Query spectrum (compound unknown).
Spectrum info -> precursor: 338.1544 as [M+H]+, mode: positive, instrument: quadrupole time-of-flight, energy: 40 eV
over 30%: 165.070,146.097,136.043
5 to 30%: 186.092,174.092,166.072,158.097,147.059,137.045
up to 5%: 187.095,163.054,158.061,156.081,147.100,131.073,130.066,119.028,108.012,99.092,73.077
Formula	C16H23N3O3S
Groups	lactam; tertiary amine; sulfonamide; benzene ring
Smiles	CCS(=O)(=O)NCCN1CC(=O)Nc2cccc3c2C1CCC3
